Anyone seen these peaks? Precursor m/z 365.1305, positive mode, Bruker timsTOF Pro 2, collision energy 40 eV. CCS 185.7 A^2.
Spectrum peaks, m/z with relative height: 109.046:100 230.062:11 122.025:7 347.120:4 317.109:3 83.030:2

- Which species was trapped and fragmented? [M+H]+
- Which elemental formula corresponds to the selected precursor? C21H18FN2O3+
- What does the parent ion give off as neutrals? H2O (water) to 347.120
- So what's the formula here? C21H17FN2O3
- Structural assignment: O=C(Nc1ccc2c(c1)COC2)c1cccnc1OCc1ccccc1F
